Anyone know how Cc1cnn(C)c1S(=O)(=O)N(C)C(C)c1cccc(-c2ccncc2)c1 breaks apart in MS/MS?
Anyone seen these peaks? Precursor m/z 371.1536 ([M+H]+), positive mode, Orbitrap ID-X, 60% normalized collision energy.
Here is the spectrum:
56.0492/0.02
93.9951/0.02
95.0600/0.02
97.0755/0.32
155.0724/0.08
182.0960/0.27
183.1037/0.03
190.0640/0.03
197.1068/1.00
